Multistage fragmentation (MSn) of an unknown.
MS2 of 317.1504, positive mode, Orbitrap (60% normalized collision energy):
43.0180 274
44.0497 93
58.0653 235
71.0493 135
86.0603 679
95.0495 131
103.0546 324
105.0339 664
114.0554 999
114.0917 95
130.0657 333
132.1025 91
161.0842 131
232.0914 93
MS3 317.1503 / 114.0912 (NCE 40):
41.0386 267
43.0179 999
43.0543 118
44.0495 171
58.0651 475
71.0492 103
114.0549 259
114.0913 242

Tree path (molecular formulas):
C17H21N2O4+, minus C11H9NO3 gives C6H12NO+
ADDUCT: [M+H]+
FORMULA: C17H20N2O4
SMILES: O=C(Cc1cc(-c2ccccc2)on1)N1CCOCC1CCO
